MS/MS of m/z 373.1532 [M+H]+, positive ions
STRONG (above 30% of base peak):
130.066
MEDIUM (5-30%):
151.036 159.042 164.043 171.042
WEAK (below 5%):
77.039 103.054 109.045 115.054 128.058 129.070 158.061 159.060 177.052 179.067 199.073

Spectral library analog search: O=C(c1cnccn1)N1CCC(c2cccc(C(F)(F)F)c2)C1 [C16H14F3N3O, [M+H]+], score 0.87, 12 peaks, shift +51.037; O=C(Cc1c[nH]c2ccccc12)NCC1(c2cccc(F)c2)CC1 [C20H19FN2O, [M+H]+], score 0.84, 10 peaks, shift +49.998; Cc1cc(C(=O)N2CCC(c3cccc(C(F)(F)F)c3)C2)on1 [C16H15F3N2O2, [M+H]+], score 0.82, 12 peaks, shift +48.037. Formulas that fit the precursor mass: C21H19F3N2O (+2.6 ppm), C24H18F2N2 (+5.7 ppm), C12H22F6N2O4 (-6.6 ppm), C11H24N4O10 (-8.9 ppm); 93 CHNOPSFCl formulas within 10 ppm. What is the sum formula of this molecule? C21H19F3N2O. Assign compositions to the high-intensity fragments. 164.043 C10H6F2+; 159.042 C8H6F3+; 130.066 C9H8N+. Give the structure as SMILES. O=C(Cc1c[nH]c2ccccc12)NC1(c2cccc(C(F)(F)F)c2)CCC1. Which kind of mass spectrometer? Bruker timsTOF Pro 2. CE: 60 eV. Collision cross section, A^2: 184.1.
